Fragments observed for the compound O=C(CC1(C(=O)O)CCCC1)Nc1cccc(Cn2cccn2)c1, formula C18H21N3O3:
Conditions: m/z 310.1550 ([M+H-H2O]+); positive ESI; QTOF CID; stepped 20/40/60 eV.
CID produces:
79.054	15	C6H7+
81.070	31	C6H9+
106.065	19	C7H8N+
132.044	23	C8H6NO+
214.124	13	C14H16NO+
242.118	100	C15H16NO2+
282.162	18	C17H20N3O+
310.156	19	C18H20N3O2+
